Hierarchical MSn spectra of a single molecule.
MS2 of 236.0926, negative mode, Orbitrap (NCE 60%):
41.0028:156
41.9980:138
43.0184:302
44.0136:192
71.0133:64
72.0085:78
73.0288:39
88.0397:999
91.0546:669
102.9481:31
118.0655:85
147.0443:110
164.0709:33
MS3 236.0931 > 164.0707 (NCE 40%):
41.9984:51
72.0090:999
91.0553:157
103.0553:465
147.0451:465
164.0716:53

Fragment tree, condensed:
C12H14NO4- -(C3H4O2)-> C9H10NO2-
Question: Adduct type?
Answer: [M-H]-
Question: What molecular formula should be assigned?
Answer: C12H15NO4
Question: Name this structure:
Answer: N-lactoyl-phenylalanine
Question: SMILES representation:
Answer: CC(O)C(=O)NC(Cc1ccccc1)C(=O)O
